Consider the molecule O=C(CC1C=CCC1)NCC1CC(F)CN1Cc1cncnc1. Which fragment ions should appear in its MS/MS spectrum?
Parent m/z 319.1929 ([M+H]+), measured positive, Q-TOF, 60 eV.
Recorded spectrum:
65.0384 8 C5H5+
66.0339 25 C4H4N+
67.0543 52 C5H7+
68.0497 10 C4H6N+
79.0543 3 C6H7+
80.0496 25 C5H6N+
81.0700 3 C6H9+
82.0650 5 C5H8N+
88.0556 5 C4H7FN+
93.0450 100 C5H5N2+
95.0607 21 C5H7N2+
97.0766 4 C5H9N2+
100.0561 7 C5H7FN+
102.0717 4 C5H9FN+
117.0827 9 C5H10FN2+
194.1095 13 C10H13FN3+
